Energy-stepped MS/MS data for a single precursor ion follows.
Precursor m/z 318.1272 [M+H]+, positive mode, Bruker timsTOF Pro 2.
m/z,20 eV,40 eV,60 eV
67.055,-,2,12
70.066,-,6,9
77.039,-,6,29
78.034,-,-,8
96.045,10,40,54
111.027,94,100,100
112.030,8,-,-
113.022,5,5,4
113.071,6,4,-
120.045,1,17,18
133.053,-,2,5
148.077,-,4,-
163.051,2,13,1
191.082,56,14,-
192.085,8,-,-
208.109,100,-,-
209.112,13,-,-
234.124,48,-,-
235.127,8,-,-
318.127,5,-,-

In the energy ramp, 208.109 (C10H14N3O2+) starts as the base peak and 111.027 (C6H7S+) ends as it.
- Can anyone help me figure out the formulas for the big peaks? 234.124 C12H16N3O2+, 208.109 C10H14N3O2+, 191.082 C10H11N2O2+, 163.051 C8H7N2O2+, 120.045 C7H6NO+, 111.027 C6H7S+, 96.045 C5H6NO+
- Which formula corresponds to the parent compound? C16H19N3O2S
- Any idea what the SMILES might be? CC(NC(=O)N1CCC(Oc2cccnc2)C1)c1cccs1
